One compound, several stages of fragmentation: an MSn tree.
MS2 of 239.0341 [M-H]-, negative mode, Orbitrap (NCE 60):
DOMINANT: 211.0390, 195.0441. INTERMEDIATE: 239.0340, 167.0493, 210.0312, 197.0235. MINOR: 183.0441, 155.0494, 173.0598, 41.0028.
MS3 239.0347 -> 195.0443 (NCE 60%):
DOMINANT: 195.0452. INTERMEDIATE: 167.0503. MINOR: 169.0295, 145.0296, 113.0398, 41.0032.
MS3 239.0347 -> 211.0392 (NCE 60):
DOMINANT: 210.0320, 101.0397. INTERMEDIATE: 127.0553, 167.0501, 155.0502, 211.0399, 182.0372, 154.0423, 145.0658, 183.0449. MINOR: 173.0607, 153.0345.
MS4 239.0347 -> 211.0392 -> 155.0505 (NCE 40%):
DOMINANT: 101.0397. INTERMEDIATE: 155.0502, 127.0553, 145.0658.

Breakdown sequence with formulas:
C14H7O4- -(CO2)-> C13H7O2-
C14H7O4- -(CO)-> C13H7O3- -(C2O2)-> C11H7O-
{"formula": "C14H8O4", "class": "Benzenoids / Anthracenes", "np_class": "Polyketides; Polycyclic aromatic polyketides; Anthraquinones and anthrones", "smiles": "O=C1c2ccccc2C(=O)c2c(O)cc(O)cc21", "name": "Xanthopurpurin"}
